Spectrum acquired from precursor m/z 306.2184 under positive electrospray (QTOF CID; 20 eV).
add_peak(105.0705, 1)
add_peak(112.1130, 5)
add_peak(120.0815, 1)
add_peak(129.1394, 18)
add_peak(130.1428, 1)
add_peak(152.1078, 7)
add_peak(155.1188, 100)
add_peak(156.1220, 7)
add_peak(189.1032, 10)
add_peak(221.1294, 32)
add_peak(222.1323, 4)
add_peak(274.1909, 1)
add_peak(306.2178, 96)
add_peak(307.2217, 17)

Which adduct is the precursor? [M+H]+
Neutral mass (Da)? 305.2103
Formula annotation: C17H27N3O2
Substructure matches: methoxy; tertiary amine; urea; benzene ring; piperidine
Give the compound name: 3-{[2-(methoxymethyl)phenyl]methyl}-1-[2-(piperidin-1-yl)ethyl]urea
Predicted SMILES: COCc1ccccc1CNC(=O)NCCN1CCCCC1
